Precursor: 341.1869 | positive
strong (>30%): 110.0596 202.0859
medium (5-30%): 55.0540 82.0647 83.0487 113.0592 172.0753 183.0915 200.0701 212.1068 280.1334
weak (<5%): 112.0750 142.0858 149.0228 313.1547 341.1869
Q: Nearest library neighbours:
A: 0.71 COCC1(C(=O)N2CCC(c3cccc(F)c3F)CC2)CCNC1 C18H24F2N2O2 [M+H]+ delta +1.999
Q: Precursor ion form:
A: [M+H]+
Q: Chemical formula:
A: C20H24N2O3
Q: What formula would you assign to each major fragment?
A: 202.0859 C12H12NO2+, 200.0701 C12H10NO2+, 172.0753 C11H10NO+, 110.0596 C6H8NO+, 83.0487 C5H7O+
Q: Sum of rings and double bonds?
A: 10
Q: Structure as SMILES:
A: COCC1(C(=O)Nc2ccc(Oc3ccc(C)cc3)cc2)CCNC1
Q: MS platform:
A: Orbitrap ID-X
Q: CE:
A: 45% (normalized)
